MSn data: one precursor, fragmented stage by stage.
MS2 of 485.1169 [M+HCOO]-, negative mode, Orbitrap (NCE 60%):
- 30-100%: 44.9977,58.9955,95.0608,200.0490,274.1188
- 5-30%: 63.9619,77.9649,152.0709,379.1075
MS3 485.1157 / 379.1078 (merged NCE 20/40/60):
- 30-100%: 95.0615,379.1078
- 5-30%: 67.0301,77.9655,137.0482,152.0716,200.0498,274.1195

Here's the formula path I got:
C19H25N4O7S2-, minus C3H6O2S gives C16H19N4O5S-
Formula	C18H24N4O5S2
Smiles	CCn1cc(C(=O)Nc2cc(OC)cc(OC)c2)c(S(=O)(=O)N2CCSCC2)n1
Name	N-(3,5-DIMETHOXYPHENYL)-1-ETHYL-3-(THIOMORPHOLINE-4-SULFONYL)-1H-PYRAZOLE-4-CARBOXAMIDE
